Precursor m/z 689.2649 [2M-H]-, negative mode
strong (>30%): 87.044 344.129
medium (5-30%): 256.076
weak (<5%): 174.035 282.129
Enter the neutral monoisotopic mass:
345.1358
Suggest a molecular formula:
C14H23N3O5S
Predicted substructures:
carboxylic acid; alcohol; sulfonamide; piperidine; imidazole
Structure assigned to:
2-{1-[(1,2-dimethyl-1H-imidazol-4-yl)sulfonyl]-4-hydroxypiperidin-4-yl}-2-methylpropanoic acid
Structure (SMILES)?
Cn1cc(S(=O)(=O)N2CCC(O)(C(C)(C)C(=O)O)CC2)nc1C
Instrument:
Bruker timsTOF Pro 2
Energy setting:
60 eV
Collision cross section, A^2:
243.1
